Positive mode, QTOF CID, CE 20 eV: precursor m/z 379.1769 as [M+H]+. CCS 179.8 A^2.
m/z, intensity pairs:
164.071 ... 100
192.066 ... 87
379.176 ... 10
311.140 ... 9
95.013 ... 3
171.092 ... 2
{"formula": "C21H22N4O3", "smiles": "O=C(NCc1ccc(Cn2cccn2)cc1)C1CCCN1C(=O)c1ccco1"}
